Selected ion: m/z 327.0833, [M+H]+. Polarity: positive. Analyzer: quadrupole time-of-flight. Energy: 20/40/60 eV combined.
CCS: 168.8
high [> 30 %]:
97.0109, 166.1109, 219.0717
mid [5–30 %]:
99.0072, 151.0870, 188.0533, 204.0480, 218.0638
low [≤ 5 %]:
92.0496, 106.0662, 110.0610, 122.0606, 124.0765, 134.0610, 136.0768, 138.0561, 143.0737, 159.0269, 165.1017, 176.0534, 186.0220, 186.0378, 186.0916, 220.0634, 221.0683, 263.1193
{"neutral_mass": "326.0759", "formula": "C14H18N2O3S2", "smiles": "COc1cc(NCc2ccsc2)ccc1S(=O)(=O)N(C)C", "name": "2-methoxy-N,N-dimethyl-4-{[(thiophen-3-yl)methyl]amino}benzene-1-sulfonamide"}
